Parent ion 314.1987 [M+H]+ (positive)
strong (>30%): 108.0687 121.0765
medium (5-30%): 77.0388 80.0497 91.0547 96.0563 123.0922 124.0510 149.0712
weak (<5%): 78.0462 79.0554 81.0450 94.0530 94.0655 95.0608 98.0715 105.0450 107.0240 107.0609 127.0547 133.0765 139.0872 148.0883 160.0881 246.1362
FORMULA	C17H23N5O
FRAGMENTS	149.0712 C8H9N2O+; 124.0510 C5H6N3O+; 123.0922 C7H11N2+; 121.0765 C7H9N2+; 108.0687 C6H8N2+; 107.0609 C6H7N2+; 96.0563 C4H6N3+; 81.0450 C4H5N2+
SMILES	c1(CC)nnc(C)cc1C(=O)Nc1cnn(C2CCCC2)c1C
NAME	N-(1-cyclopentyl-5-methyl-1H-pyrazol-4-yl)-3-ethyl-6-methylpyridazine-4-carboxamide
INSTRUMENT	Bruker timsTOF Pro 2
COLLISION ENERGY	60 eV
CCS	177.9
